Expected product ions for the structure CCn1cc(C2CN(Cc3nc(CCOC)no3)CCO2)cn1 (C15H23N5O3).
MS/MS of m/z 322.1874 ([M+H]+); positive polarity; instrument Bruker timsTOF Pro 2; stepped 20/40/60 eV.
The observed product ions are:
+++ 30-100%: 109.077 [C6H9N2+] / 194.130 [C10H16N3O+]
++ 5-30%: 81.045 [C4H5N2+] / 95.061 [C5H7N2+] / 98.061 [C5H8NO+] / 123.092 [C7H11N2+] / 150.103 [C8H12N3+] / 181.121 / 182.129 [C9H16N3O+] / 192.114 [C10H14N3O+] / 209.140 / 322.188 [C15H24N5O3+]
+ 0-5%: 121.077 [C7H9N2+] / 137.108 [C8H13N2+] / 139.087 [C7H11N2O+] / 148.088 [C8H10N3+] / 180.114 [C9H14N3O+] / 184.109 [C8H14N3O2+] / 220.109 / 237.135
Ion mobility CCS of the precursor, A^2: 169.2
